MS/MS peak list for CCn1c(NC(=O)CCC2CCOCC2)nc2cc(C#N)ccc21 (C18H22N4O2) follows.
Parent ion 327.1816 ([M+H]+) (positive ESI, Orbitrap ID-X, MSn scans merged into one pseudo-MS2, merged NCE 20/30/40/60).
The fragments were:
strong (>30%): 159.0666 187.0979
medium (5-30%): 90.0338 105.0447 117.0448 118.0526 132.0557 158.0588
